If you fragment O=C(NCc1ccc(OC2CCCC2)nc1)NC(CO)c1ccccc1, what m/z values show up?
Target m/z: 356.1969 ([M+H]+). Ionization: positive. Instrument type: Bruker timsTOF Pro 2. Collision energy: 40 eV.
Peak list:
79.0543	12	C6H7+
96.0447	84	C5H6NO+
103.0543	66	C8H7+
108.0448	100	C6H6NO+
120.0810	29	C8H10N+
121.0651	94	C8H9O+
151.0509	49	C7H7N2O2+
168.0773	21	C7H10N3O2+
